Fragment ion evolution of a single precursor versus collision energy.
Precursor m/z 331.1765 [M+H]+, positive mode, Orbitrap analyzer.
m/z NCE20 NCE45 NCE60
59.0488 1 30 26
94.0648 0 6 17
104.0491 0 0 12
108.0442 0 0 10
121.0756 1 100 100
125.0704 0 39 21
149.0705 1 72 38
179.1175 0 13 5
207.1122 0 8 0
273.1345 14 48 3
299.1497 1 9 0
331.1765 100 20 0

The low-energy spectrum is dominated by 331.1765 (C17H23N4O3+), the high-energy spectrum by 121.0756 (C7H9N2+).
FRAGMENTS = 273.1345 C14H17N4O2+; 179.1175 C10H15N2O+; 149.0705 C8H9N2O+; 125.0704 C6H9N2O+; 121.0756 C7H9N2+; 104.0491 C7H6N+; 94.0648 C6H8N+; 59.0488 C3H7O+
FORMULA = C17H22N4O3
SMILES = COCCOc1cc(CNC(=O)C2CCc3nc[nH]c3C2)ccn1
